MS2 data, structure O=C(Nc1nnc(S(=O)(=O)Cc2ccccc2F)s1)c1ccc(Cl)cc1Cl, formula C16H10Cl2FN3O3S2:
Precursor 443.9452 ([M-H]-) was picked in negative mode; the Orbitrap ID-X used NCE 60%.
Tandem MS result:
strong (>30%): 212.963
medium (5-30%): 63.962 [O2S-] 144.961 [C6H3Cl2-]
weak (<5%): 109.046 [C7H6F-]
